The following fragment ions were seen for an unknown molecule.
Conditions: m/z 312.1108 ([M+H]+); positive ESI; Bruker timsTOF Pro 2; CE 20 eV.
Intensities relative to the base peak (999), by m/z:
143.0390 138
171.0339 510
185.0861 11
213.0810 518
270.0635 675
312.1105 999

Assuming [M+H]+, what neutral mass results? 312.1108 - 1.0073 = 311.1035 Da.
40 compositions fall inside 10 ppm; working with C10H16F3N5OS (+2.4 ppm; RDBE 4).
Fragments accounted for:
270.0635 C7H11F3N5OS+, loss of propene (C3H6)
213.0810 C8H13N4OS+, loss of C2H4F3N
171.0339 C5H7N4OS+, loss of C5H10F3N
143.0390 C4H7N4S+, loss of C6H10F3NO
Q: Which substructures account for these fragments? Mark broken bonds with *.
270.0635 *n1c(N)nnc1SC(C)C(=O)NCC(F)(F)F
213.0810 *C(=O)C(C)Sc1nnc(N)n1C(C)C
171.0339 *C(=O)C(C)Sc1nnc(N)n1*
This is 2-{[5-amino-4-(propan-2-yl)-4H-1,2,4-triazol-3-yl]sulfanyl}-N-(2,2,2-trifluoroethyl)propanamide (C10H16F3N5OS): FC(F)(F)CNC(=O)C(C)Sc1nnc(N)n1C(C)C
